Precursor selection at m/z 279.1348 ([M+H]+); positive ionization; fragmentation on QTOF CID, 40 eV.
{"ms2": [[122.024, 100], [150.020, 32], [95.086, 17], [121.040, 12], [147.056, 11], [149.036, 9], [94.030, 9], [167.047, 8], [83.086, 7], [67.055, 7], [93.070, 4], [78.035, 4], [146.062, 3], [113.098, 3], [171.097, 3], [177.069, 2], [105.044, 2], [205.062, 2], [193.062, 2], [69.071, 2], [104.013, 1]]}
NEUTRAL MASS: 278.1267
CANDIDATE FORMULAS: C7H15F5N6 (-1.1 ppm), C15H14N6 (-1.7 ppm), C17H17F3 (-2.6 ppm), C14H18N2O4 (+3.1 ppm); 20 CHNOPSFCl formulas within 10 ppm
FORMULA: C14H18N2O4
FRAGMENTS: 150.020 C7H4NO3+; 122.024 C6H4NO2+; 95.086 C7H11+
GROUPS: carboxylic acid; amide; pyridine
SMILES: CC1(C)CC(NC(=O)c2cccc(C(=O)O)n2)CCO1
